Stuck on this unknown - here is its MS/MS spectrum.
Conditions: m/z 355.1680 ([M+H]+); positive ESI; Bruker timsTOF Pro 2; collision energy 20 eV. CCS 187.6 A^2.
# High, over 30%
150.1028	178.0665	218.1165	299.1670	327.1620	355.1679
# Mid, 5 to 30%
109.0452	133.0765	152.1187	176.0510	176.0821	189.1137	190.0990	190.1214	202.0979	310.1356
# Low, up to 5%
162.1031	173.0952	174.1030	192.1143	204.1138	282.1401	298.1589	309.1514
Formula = C18H19FN6O
Name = 1-{1-[(3-fluorophenyl)methyl]-1H-1,2,3-triazole-4-carbonyl}-3-(1H-pyrazol-5-yl)piperidine
Smiles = O=C(c1cn(Cc2cccc(F)c2)nn1)N1CCCC(c2ccn[nH]2)C1
